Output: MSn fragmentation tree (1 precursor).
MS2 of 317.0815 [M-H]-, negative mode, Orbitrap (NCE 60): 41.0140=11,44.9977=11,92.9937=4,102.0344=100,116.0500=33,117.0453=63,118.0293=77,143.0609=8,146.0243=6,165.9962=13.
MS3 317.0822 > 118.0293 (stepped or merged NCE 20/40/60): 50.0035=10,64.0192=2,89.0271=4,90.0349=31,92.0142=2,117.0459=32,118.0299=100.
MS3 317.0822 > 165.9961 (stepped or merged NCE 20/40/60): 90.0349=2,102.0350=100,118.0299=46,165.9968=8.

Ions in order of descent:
C13H13N6O2S- -(C6H9N5)-> C7H4NO2S-
Formula	C13H14N6O2S
Smiles	c1cc(C#N)ccc1S(=O)(=O)NC1CCc2nnnn2CC1
Name	4-cyano-N-{5H,6H,7H,8H,9H-[1,2,3,4]tetrazolo[1,5-a]azepin-7-yl}benzene-1-sulfonamide
